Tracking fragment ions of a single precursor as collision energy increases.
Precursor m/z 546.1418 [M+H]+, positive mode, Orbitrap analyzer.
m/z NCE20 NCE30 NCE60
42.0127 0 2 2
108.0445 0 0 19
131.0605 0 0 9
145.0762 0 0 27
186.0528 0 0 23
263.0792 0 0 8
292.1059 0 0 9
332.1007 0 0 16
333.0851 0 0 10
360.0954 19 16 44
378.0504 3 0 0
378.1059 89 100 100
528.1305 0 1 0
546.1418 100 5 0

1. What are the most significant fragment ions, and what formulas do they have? 360.0954 C18H13F3N3O2+, 332.1007 C17H13F3N3O+
2. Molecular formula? C25H22F3N5O4S
3. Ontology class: Pyridines and derivatives / Pyrazolylpyridines
4. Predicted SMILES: c1cc(-n2c(C)c(-c3ccnn3C)cc(C(=O)NCc3ccc(S(C)(=O)=O)cn3)c2=O)cc(C(F)(F)F)c1
